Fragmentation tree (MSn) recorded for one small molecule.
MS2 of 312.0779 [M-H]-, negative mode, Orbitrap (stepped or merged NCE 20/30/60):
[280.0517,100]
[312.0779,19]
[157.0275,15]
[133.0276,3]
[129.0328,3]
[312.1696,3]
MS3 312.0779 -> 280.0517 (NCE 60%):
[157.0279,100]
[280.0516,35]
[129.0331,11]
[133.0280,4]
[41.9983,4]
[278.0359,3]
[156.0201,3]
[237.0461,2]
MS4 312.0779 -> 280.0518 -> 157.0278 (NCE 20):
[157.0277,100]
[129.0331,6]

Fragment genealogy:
C16H11FN3O3- -(CH4O)-> C15H7FN3O2- -(C7H4FO)-> C8H3N3O-
FORMULA: C16H12FN3O3
NAME: Flubendazole
SMILES: COC(=O)Nc1nc2ccc(C(=O)c3ccc(F)cc3)cc2[nH]1
